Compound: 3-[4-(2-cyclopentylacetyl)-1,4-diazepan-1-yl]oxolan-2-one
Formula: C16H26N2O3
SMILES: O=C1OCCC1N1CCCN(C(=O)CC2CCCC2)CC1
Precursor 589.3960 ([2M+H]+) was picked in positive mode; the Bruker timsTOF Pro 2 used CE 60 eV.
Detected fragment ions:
large: 185.1292 [C9H17N2O2+]
medium: 83.0856 [C6H11+] 157.0982 [C7H13N2O2+] 183.1130 [C9H15N2O2+] 249.1989 [C15H25N2O+] 295.2014
small: 72.0812 [C4H10N+] 96.0816 [C6H10N+] 111.0805 [C7H11O+] 123.0581 [C6H7N2O+] 123.0928 [C7H11N2+] 142.0865 [C7H12NO2+] 168.1384 [C10H18NO+] 186.1273
Collision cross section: 236.3
